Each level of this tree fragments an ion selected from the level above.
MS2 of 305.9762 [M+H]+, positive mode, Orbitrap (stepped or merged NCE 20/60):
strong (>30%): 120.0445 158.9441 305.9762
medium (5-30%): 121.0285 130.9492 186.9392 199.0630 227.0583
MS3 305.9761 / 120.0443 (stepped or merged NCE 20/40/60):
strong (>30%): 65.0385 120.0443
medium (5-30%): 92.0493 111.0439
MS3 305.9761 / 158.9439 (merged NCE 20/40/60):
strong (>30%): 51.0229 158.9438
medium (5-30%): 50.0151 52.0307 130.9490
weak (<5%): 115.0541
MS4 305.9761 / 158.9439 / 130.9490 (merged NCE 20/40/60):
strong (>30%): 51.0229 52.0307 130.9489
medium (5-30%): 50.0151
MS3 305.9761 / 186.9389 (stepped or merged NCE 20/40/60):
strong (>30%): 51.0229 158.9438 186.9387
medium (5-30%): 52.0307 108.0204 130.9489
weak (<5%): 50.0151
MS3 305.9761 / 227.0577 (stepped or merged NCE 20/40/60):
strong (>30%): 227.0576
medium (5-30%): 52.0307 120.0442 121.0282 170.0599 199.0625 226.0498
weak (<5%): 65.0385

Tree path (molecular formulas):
C13H9BrNO3+, minus Br gives C13H9NO3+
Q: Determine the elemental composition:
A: C13H8BrNO3
Q: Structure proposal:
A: c1cc(O)ccc1-c1nc2cc(O)cc(Br)c2o1
